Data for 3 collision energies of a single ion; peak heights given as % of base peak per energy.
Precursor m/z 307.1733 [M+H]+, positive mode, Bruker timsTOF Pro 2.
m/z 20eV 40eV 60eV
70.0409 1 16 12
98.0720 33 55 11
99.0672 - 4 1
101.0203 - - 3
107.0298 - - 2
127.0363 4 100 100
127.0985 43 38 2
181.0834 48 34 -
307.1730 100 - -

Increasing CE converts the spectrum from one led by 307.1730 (C16H21F2N4+) to one led by 127.0363 (C7H5F2+).
1. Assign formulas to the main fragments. 181.0834 C11H11F2+; 127.0985 C5H11N4+; 127.0363 C7H5F2+; 98.0720 C4H8N3+; 70.0409 C2H4N3+
2. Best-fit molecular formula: C16H20F2N4
3. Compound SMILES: CCn1nncc1CNC1(c2ccc(F)cc2F)CCCC1
